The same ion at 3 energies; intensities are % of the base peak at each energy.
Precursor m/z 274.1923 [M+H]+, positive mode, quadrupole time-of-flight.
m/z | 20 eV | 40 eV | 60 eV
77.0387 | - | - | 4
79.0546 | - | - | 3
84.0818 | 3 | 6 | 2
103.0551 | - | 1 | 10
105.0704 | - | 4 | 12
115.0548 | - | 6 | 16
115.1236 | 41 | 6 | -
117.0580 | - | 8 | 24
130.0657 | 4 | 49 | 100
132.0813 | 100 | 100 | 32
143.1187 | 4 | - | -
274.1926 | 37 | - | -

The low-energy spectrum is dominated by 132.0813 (C9H10N+), the high-energy spectrum by 130.0657 (C9H8N+).
- Major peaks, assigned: 132.0813 C9H10N+; 130.0657 C9H8N+; 117.0580 C8H7N+; 115.1236 C6H15N2+; 115.0548 C9H7+; 105.0704 C8H9+
- Assigned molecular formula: C16H23N3O
- Chemical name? methyl({[1-(1,2,3,4-tetrahydroisoquinoline-3-carbonyl)pyrrolidin-3-yl]methyl})amine
- Assigned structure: CNCC1CCN(C(=O)C2Cc3ccccc3CN2)C1
